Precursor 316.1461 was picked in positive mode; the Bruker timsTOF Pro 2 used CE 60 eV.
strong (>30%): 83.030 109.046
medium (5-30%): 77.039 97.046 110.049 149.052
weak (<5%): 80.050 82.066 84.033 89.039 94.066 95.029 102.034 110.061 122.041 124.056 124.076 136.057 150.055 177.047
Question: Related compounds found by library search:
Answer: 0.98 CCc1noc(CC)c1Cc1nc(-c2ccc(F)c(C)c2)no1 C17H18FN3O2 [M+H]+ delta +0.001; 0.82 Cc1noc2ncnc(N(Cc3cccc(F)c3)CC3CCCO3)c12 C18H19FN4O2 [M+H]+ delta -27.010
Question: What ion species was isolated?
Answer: [M+H]+
Question: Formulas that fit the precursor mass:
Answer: C18H22NO2P (0.0 ppm), C8H20F2N7O2P (+1.3 ppm), C17H18FN3O2 (+1.6 ppm), C11H20F3N3O4 (-5.6 ppm), C9H23ClFN7S (-6.3 ppm); 34 CHNOPSFCl formulas within 10 ppm
Question: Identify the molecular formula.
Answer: C17H18FN3O2
Question: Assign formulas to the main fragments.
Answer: 149.052 C8H6FN2+, 109.046 C7H6F+, 97.046 C6H6F+
Question: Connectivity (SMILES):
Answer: CCc1noc(CC)c1Cc1nc(-c2ccc(C)c(F)c2)no1
